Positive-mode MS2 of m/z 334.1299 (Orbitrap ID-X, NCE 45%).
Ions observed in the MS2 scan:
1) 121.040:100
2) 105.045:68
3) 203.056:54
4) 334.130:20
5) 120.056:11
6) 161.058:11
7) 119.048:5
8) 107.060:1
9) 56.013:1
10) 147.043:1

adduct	[M+H]+
candidate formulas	C18H15N5O2 (+0.1 ppm), C10H19N7O4S (+2.1 ppm), C13H18F3N5S (-2.6 ppm), C13H15F4N5O (+4.1 ppm), C15H21F2NO3S (+4.8 ppm); 28 CHNOPSFCl formulas within 5 ppm
formula	C18H15N5O2
rdbe	14
groups	benzene ring, pyridine
name	4-(5-{[5-(3,4-dimethylphenyl)-1,3,4-oxadiazol-2-yl]methyl}-1,2,4-oxadiazol-3-yl)pyridine
smiles	c1(Cc2nc(-c3ccncc3)no2)nnc(-c2ccc(C)c(C)c2)o1
